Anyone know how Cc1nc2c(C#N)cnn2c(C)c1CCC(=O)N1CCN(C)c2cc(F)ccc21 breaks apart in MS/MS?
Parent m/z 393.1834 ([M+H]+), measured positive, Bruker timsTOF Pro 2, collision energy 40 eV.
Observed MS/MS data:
strong (>30%): 175.068 175.078 161.096
medium (5-30%): 218.106 133.066 221.109 178.062
weak (<5%): 215.129
Ion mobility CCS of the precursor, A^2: 198.5
